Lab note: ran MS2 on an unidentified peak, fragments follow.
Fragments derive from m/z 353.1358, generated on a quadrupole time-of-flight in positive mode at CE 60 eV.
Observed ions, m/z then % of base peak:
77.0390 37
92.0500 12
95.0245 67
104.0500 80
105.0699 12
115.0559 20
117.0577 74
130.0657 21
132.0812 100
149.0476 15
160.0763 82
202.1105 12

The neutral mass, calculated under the [M+H]+ assumption, is 353.1358 - 1.0073 = 352.1285 Da.
Accurate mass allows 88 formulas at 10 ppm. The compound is C17H16N6O3 (+0.4 ppm, 13 rings plus double bonds).
Identify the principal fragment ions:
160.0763 C10H10NO+, loss of C7H7N5O2
132.0812 C9H10N+, loss of C8H7N5O3
117.0577 C8H7N+, loss of C9H10N5O3
104.0500 C7H6N+, loss of C10H11N5O3
95.0245 C4H3N2O+, loss of C13H14N4O2
Each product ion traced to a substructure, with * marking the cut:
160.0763 *C1CC(=O)N(c2ccccc2)C1
104.0500 *CN(*)c1ccccc1
95.0245 *NC1CC(=O)N(*)C1
Answer: C17H16N6O3, O=C(Cn1ncn2nccc2c1=O)NC1CC(=O)N(c2ccccc2)C1
